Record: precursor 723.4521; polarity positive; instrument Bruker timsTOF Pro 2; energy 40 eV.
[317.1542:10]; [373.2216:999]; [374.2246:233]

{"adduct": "[2M+Na]+", "formula": "C18H30N4O3"}
